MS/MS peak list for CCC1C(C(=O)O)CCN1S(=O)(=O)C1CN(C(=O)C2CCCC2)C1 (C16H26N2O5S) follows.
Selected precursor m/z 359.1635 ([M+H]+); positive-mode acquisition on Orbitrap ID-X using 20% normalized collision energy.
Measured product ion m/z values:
56.0494; 11 | 69.0697; 47 | 97.0646; 25 | 144.1017; 15 | 152.1068; 19 | 156.1017; 44 | 170.1174; 21 | 182.1174; 85 | 184.1332; 8 | 199.1439; 27 | 263.1057; 100 | 359.1626; 60
